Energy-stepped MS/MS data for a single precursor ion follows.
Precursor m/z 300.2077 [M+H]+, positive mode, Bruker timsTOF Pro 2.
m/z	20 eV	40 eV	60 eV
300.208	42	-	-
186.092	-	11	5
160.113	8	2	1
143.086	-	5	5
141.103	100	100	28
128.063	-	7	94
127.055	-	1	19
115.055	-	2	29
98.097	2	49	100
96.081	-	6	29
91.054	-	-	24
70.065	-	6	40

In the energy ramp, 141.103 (C7H13N2O+) starts as the base peak and 98.097 (C6H12N+) ends as it.
- What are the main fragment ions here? 186.092 C12H12NO+, 141.103 C7H13N2O+, 128.063 C10H8+, 127.055 C10H7+, 115.055 C9H7+, 98.097 C6H12N+, 96.081 C6H10N+, 70.065 C4H8N+
- What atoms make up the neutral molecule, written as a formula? C18H25N3O
- Candidate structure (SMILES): CN1CCCC1CNC(=O)N1CCC=C(c2ccccc2)C1
